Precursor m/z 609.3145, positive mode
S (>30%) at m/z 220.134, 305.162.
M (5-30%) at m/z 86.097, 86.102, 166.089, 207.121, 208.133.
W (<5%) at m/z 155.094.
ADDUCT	[2M+H]+
NEUTRAL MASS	304.1535
FORMULA	C15H20N4O3
SMILES	CCCN(Cc1nc(=O)[nH][nH]1)CC1COc2ccccc2O1
INSTRUMENT	Bruker timsTOF Pro 2
COLLISION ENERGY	60 eV
CCS	236.1
